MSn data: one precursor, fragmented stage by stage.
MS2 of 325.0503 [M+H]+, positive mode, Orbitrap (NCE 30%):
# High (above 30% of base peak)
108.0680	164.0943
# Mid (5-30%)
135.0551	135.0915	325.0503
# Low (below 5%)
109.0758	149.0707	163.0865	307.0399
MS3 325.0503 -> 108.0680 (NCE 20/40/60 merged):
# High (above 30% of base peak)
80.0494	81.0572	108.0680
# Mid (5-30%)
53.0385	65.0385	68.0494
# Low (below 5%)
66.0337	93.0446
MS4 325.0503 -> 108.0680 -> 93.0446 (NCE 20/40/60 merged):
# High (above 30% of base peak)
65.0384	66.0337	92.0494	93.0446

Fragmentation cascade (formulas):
C15H15Cl2N2O2+ -(C9H7Cl2O2)-> C6H8N2+ -(CH3)-> C5H5N2+
{"formula": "C15H14Cl2N2O2", "name": "2-(2,4-dichlorophenoxy)-N-(4-methylpyridin-2-yl)propanamide", "smiles": "c1cc(C)cc(NC(=O)C(C)Oc2ccc(Cl)cc2Cl)n1"}
